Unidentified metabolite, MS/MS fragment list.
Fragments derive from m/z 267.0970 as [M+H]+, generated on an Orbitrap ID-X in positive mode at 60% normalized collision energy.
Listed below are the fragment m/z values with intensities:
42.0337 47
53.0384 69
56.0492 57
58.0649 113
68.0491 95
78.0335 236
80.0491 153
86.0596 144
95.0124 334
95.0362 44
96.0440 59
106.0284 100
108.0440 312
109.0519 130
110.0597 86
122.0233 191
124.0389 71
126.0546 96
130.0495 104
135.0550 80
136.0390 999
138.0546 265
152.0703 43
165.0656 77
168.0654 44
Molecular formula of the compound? C12H14N2O5
Connectivity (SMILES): COc1ccc(C(=O)N2CCOC(C(=O)O)C2)cn1
